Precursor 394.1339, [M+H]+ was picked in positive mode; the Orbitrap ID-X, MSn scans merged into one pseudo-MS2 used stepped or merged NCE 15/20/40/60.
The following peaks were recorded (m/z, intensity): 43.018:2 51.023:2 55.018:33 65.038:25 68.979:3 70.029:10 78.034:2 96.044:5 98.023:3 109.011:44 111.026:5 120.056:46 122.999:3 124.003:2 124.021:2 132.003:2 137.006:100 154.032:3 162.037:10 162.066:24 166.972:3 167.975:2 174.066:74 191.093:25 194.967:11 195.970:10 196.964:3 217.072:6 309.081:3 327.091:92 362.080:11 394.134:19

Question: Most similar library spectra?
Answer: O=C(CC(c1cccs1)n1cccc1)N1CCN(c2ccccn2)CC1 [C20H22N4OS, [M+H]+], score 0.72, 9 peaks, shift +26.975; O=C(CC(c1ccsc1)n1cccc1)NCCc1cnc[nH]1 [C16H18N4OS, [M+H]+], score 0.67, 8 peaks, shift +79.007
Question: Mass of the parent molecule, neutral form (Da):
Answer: 393.1259
Question: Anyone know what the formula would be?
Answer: C20H19N5O2S
Question: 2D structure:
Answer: O=C(CC(c1ccsc1)n1cccc1)NCCc1nc(-c2ccccn2)no1
